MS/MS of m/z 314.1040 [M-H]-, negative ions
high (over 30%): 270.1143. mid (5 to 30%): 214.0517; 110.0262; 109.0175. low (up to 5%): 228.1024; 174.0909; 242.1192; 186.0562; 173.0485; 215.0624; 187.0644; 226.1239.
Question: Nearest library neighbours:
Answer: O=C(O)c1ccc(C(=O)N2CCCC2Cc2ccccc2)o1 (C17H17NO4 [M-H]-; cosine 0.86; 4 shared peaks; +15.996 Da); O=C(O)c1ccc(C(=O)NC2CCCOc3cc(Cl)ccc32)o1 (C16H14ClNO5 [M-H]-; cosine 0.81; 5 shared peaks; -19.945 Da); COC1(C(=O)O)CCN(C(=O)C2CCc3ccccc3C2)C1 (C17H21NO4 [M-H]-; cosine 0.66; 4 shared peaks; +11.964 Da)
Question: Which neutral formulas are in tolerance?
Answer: C14H18FNO6 (-1.7 ppm), C17H17NO5 (+1.9 ppm), C8H16F3N7OS (+7.5 ppm); 45 CHNOPSFCl formulas within 10 ppm
Question: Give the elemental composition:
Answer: C17H17NO5
Question: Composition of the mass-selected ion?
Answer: C17H16NO5-
Question: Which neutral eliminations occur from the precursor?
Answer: CO2 (carbon dioxide) to 270.1143
Question: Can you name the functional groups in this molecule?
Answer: carboxylic acid; amide; benzene ring; furan
Question: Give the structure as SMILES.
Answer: CC1(C)CC(NC(=O)c2ccc(C(=O)O)o2)c2ccccc2O1
Question: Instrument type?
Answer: Bruker timsTOF Pro 2
Question: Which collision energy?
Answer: 20 eV
Question: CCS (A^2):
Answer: 184.9
